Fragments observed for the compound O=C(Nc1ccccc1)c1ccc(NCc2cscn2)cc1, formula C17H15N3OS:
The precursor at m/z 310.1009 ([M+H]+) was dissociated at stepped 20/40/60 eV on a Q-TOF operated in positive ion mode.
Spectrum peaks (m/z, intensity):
|m/z|Relative|label|
|:---|:---|:---|
|217.0441|1.00|C11H9N2OS+|
|120.0455|0.36|C7H6NO+|
|98.0068|0.29|C4H4NS+|
|310.1014|0.23|C17H16N3OS+|
|191.0645|0.10|C10H11N2S+|
|92.0506|0.04|C6H6N+|
|70.9961|0.03||
|189.0488|0.02|C10H9N2S+|
